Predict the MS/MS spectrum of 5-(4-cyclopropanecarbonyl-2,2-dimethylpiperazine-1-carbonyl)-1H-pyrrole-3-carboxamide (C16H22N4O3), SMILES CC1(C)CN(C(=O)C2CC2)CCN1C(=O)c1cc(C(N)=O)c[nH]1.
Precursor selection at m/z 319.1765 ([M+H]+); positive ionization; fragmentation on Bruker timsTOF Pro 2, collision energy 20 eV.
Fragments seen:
140.107(22.1%) [C8H14NO+] 180.077(52.9%) [C8H10N3O2+] 183.149(23.3%) [C10H19N2O+] 234.127(29.0%) 251.150(34.7%) [C12H19N4O2+]
302.149(60.9%) [C16H20N3O3+] 319.177(100.0%) [C16H23N4O3+]
Collision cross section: 175.3
